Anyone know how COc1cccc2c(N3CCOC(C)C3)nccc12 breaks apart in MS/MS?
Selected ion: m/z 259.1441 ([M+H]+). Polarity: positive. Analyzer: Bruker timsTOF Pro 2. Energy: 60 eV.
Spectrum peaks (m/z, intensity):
185.0712 (496, C11H9N2O+), 184.0636 (626, C11H8N2O+), 158.0841 (561, C10H10N2+), 157.0763 (972, C10H9N2+), 156.0688 (967, C10H8N2+), 145.0527 (432, C9H7NO+), 130.0643 (481, C9H8N+), 117.0579 (999, C8H7N+), 116.0502 (315, C8H6N+), 103.0548 (756), 90.0469 (317), 77.0394 (467, C6H5+)
CCS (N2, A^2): 158.6
